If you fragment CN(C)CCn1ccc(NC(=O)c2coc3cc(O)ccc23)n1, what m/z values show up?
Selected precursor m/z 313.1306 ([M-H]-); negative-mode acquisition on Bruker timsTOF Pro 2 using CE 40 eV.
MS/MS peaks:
strong (>30%): 105.035 [C7H5O-] 133.029 [C8H5O2-]
medium (5-30%): 77.040 89.040 [C7H5-] 226.062 [C12H8N3O2-]
weak (<5%): 200.060 212.048 [C11H6N3O2-] 227.070
CCS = 188.2
